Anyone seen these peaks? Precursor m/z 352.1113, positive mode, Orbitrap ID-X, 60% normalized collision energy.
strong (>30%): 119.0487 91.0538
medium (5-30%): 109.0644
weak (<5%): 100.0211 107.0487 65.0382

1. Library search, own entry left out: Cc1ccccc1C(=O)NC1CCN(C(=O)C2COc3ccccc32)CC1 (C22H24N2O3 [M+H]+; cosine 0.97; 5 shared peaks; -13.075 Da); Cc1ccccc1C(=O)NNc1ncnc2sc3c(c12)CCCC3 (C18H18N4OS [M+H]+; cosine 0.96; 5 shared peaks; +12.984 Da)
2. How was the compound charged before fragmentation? [M+H]+
3. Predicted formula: C19H17N3O2S
4. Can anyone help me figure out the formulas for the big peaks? 119.0487 C8H7O+; 100.0211 C4H6NS+; 91.0538 C7H7+
5. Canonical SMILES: Cc1ccccc1C(=O)Nc1ccccc1NC(=O)Nc1cccs1
